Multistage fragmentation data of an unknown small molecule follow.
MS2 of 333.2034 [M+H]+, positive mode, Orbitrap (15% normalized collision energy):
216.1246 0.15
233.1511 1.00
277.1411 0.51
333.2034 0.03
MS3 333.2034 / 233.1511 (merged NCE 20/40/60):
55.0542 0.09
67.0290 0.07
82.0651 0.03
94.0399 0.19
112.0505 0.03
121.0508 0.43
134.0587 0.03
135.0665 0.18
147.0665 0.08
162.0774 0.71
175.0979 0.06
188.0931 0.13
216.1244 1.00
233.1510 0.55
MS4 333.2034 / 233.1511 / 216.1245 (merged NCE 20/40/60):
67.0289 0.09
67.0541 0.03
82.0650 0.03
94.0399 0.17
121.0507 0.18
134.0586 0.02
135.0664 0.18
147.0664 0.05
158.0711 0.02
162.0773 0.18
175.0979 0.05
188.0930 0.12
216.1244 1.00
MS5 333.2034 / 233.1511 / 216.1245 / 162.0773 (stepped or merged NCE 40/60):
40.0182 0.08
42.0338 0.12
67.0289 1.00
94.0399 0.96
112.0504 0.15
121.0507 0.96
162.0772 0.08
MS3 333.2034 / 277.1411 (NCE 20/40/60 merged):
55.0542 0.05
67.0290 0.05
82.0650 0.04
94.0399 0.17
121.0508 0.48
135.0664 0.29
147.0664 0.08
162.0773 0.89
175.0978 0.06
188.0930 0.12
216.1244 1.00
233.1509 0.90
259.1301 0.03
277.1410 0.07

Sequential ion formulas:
C16H25N6O2+, minus C5H8O2 gives C11H17N6+, minus H3N gives C11H14N5+, minus C4H6 gives C7H8N5+
C16H25N6O2+, minus C4H8 gives C12H17N6O2+
Question: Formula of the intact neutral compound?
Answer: C16H24N6O2
Question: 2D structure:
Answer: Cc1nnc2c(N3CCC(NC(=O)OC(C)(C)C)CC3)nccn12
